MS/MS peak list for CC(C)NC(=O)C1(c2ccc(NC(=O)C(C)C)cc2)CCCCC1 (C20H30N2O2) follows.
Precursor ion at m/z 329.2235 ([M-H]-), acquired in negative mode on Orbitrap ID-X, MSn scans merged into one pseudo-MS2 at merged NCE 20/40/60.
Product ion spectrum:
peak	m/z	相対強度 (%)
1	41.998	5
2	144.082	18
3	172.113	25
4	214.124	36
5	242.155	100
6	329.224	91
